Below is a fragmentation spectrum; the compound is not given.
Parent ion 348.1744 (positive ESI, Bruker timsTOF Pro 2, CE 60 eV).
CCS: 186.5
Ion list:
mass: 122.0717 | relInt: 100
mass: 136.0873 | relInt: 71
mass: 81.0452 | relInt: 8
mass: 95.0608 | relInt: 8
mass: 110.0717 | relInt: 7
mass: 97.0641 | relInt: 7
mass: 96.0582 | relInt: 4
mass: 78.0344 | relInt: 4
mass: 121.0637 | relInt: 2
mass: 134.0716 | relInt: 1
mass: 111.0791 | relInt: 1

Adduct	[M+H]+
Formula	C18H25N3O2S
Smiles	Cc1ccc(C(C)(C)C)cc1S(=O)(=O)Cc1nnc(C)n1C1CC1
Name	3-[(5-tert-butyl-2-methylbenzenesulfonyl)methyl]-4-cyclopropyl-5-methyl-4H-1,2,4-triazole
